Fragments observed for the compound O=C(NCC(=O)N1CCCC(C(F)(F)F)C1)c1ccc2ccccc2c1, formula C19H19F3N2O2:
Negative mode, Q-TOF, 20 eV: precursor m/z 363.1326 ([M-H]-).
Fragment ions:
{"moz": [210.057, 227.084, 303.115, 323.121, 343.127, 363.134],
 "i": [223, 182, 50, 44, 999, 321],
 "ann": ["C13H8NO2-", "C13H11N2O2-", "C19H15N2O2-", "C19H16FN2O2-", "C19H17F2N2O2-", "C19H18F3N2O2-"]}
Collision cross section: 184.6
